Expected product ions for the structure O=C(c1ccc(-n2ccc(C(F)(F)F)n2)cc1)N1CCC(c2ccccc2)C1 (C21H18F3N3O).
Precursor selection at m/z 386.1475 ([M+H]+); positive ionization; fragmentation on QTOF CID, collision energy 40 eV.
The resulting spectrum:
+++ (> 30 %):
239.043
++ (5–30 %):
131.086,211.048,386.147
+ (≤ 5 %):
91.054,225.064
